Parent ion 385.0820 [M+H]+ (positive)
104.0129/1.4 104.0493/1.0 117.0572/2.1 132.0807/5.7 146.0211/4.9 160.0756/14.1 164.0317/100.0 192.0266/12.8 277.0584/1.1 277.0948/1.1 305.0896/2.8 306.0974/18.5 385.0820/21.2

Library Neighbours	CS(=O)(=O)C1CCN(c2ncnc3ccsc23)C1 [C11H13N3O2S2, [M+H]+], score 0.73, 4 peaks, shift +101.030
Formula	C17H15F3N2O3S
Fragments	306.0974 C16H13F3N2O+; 160.0756 C10H10NO+; 146.0211 C6H3F3N+; 132.0807 C9H10N+
Smiles	c12cc(S(C)(=O)=O)ccc1CCCN2C(=O)c1ccc(C(F)(F)F)cn1
Instrument	Orbitrap ID-X, MSn scans merged into one pseudo-MS2
Collision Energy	NCE 15/20/30/40/60 merged
